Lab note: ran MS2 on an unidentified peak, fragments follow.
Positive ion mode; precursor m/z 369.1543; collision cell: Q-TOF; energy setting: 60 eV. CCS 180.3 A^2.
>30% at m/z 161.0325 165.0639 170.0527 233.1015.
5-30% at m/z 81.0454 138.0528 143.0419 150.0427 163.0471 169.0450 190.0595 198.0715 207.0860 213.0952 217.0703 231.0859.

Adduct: [M+H]+
Formula: C17H19F3N4O2
Smiles: COc1ccc2c(c1)OCCN(c1nc(N(C)C)cc(C(F)(F)F)n1)C2
